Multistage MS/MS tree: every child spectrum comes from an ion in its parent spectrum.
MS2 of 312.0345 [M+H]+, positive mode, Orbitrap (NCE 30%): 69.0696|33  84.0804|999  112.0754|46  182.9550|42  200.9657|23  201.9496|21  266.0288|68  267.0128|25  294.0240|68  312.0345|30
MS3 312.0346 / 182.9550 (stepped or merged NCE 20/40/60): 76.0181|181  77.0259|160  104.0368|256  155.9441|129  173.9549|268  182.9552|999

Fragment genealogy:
C12H15BrN3O2+, minus C6H11NO2 gives C6H4BrN2+
FORMULA	C12H14BrN3O2
SMILES	O=C(NC1CCCCNC1=O)c1ccc(Br)cn1
